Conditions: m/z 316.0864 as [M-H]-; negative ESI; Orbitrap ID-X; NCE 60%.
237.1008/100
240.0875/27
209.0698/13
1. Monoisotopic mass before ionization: 317.0946
2. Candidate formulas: C9H15F4N5OS (+1.0 ppm), C15H16N3O3P (+2.4 ppm), C14H15N5O2S (-3.1 ppm), C13H20Cl2F3N (+3.7 ppm), C10H17F2NO8 (+4.6 ppm); 26 CHNOPSFCl formulas within 5 ppm
3. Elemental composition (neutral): C14H15N5O2S
4. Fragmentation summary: 237.1008 C13H11N5-; 209.0698 C11H7N5-
5. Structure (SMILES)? CCn1cnc2c(Nc3ccc(S(C)(=O)=O)cc3)ncnc21
